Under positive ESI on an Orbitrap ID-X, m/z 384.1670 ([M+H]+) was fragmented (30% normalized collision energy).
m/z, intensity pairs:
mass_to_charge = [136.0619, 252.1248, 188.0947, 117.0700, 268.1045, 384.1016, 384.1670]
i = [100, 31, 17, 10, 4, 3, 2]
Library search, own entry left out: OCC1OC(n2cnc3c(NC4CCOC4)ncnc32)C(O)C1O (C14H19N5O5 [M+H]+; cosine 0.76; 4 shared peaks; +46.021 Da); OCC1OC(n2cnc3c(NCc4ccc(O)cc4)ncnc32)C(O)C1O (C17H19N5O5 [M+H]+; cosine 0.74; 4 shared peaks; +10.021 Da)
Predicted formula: C19H21N5O4
Label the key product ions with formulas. 268.1045 C10H14N5O4+; 252.1248 C14H14N5+; 136.0619 C5H6N5+; 117.0700 C9H9+
What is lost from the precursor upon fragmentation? C5H8O4 (an anhydropentose) to 252.1248
Characteristic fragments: 136.0619 = protonated adenine
Assign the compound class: Purine nucleosides
What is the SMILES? C1CC(Nc2ncnc3c2ncn3C2OC(CO)C(O)C2O)c2ccccc21
